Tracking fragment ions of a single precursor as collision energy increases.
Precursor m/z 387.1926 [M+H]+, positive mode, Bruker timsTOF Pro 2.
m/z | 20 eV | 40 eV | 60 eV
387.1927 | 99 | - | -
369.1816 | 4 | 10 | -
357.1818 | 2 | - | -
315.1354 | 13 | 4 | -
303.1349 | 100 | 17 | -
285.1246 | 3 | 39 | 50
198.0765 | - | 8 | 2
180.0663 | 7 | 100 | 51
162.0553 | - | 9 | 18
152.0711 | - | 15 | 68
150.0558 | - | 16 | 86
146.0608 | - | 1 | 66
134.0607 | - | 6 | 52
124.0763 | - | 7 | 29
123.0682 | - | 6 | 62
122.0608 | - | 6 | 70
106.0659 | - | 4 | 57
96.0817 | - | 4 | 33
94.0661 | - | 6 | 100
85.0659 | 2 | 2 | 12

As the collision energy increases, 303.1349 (C16H19N2O4+) gives way to 94.0661 (C6H8N+) as the dominant ion.
Q: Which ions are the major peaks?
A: 315.1354 C17H19N2O4+, 303.1349 C16H19N2O4+, 285.1246 C16H17N2O3+, 180.0663 C9H10NO3+, 162.0553 C9H8NO2+, 152.0711 C8H10NO2+, 150.0558 C8H8NO2+, 146.0608 C9H8NO+
Q: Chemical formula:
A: C21H26N2O5
Q: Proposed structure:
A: Cc1cc(NC(=O)c2coc(C3CCOCC3)n2)ccc1OC1CCOCC1
Q: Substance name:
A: N-[3-methyl-4-(oxan-4-yloxy)phenyl]-2-(oxan-4-yl)-1,3-oxazole-4-carboxamide
